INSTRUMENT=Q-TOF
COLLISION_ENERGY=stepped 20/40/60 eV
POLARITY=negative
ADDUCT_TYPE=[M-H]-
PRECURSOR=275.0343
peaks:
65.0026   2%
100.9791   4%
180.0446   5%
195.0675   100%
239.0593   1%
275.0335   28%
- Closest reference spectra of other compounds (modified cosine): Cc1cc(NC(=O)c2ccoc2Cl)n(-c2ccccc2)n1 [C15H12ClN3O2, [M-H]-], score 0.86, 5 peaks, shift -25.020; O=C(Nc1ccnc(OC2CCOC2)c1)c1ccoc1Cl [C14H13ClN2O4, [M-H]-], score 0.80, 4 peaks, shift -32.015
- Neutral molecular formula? C12H9ClN4O2
- What's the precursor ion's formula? C12H8ClN4O2-
- Label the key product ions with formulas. 195.0675 C11H7N4-; 100.9791 C4H2ClO-
- Name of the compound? 2-chloro-N-{1-methyl-1H,2H,4H-pyrazolo[3,4-b]pyridin-4-ylidene}furan-3-carboxamide
- Structural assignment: Cn1[nH]cc2c(=NC(=O)c3ccoc3Cl)ccnc1-2
